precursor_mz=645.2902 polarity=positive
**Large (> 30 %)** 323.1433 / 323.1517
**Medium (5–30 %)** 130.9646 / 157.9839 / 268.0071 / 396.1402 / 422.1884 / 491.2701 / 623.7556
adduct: [2M+H]+
formula: C18H18N4O2
fragments: 323.1517 C18H19N4O2+
instrument: Bruker timsTOF Pro 2
collision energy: 20 eV
ccs: 229.8
